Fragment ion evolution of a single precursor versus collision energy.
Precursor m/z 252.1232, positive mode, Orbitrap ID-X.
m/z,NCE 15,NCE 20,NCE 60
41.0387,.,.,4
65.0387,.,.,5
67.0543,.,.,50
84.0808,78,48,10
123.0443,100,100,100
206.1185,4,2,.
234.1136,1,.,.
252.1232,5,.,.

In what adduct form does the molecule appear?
[M+H]+
What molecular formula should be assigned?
C13H17NO4
Suggested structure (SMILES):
Cc1cc(C(=O)N(C2CC2)C(C)C(=O)O)oc1C
